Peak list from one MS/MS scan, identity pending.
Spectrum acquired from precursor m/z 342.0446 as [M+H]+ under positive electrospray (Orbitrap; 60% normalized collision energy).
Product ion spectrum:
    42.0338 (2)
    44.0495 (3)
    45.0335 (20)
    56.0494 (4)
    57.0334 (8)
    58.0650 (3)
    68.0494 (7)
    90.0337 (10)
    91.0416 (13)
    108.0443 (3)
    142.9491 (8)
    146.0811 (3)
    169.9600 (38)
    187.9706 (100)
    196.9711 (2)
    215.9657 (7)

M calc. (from [M+H]+): 342.0446 - 1.0073 = 341.0373 Da
Elemental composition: C13H16BrN3O3, -0.5 ppm, RDBE 7.
So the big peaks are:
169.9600 C6H5BrN+, loss of C7H12N2O3
91.0416 C6H5N+, loss of C7H12BrN2O3
90.0337 C6H4N+, loss of C7H13BrN2O3
68.0494 C4H6N+, loss of C9H11BrN2O3
57.0334 C3H5O+, loss of C10H12BrN3O2
56.0494 C3H6N+, loss of C10H11BrN2O3
45.0335 C2H5O+, loss of C11H12BrN3O2
44.0495 C2H6N+, loss of C11H11BrN2O3
Which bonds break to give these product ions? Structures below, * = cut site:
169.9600 *c1nc(C)ccc1Br
91.0416 *c1ccc(C)nc1*
90.0337 *c1ccc(C)nc1*
56.0494 *C1CN(*)C1
Compound: N-[1-(3-bromo-6-methylpyridine-2-carbonyl)azetidin-3-yl]-2-methoxyacetamide. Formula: C13H16BrN3O3. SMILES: COCC(=O)NC1CN(C(=O)c2nc(C)ccc2Br)C1.
